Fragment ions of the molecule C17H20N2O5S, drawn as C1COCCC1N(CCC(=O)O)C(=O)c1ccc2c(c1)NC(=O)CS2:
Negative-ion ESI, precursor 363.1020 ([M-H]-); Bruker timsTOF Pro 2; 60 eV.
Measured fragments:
263.0872 23
245.0959 30
174.0397 25
164.0174 945
122.0065 999
120.9982 123
118.0316 27
94.9958 144
75.0225 26
CCS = 270.8
